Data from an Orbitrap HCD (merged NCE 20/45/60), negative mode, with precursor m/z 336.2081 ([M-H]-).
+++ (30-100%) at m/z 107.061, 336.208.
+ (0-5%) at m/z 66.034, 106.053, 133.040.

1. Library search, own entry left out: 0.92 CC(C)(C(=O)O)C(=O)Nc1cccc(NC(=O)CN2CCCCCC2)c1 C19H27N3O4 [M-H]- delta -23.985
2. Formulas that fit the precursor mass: C21H27N3O (-0.1 ppm), C16H27F4N3 (+3.8 ppm), C14H24FN9 (+4.5 ppm); 7 CHNOPSFCl formulas within 5 ppm
3. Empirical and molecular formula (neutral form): C21H27N3O
4. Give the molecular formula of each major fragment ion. 107.061 C6H7N2-, 106.053 C6H6N2-
5. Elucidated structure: O=C(NCC1(Cc2ccccc2)CCCCC1)C1CC1c1c[nH]cn1
